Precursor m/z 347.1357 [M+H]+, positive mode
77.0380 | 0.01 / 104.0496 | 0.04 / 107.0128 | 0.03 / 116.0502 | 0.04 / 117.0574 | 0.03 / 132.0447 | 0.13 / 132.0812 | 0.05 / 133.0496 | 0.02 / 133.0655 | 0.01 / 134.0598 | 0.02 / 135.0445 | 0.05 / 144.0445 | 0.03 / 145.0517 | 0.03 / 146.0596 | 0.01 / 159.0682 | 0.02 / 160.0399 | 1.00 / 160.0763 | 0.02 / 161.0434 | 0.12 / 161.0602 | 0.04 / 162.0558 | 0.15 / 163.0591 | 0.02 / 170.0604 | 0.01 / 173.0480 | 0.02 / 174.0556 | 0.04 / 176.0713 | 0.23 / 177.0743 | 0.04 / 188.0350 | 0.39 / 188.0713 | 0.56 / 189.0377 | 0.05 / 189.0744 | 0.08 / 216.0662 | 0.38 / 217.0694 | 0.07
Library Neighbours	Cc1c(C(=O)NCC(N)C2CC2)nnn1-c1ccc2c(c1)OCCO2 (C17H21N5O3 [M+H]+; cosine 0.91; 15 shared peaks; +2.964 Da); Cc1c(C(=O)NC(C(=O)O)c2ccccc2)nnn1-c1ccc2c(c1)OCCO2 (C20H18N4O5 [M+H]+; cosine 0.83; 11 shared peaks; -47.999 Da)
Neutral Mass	346.1277
Formula	C16H18N4O5
Fragments	135.0445 C8H7O2+; 107.0128 C6H3O2+
Rdbe	10
Smiles	Cc1c(C(=O)OCC(=O)N(C)C)nnn1-c1ccc2c(c1)OCCO2
Instrument	Bruker timsTOF Pro 2
Collision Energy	40 eV
Ccs	182.5
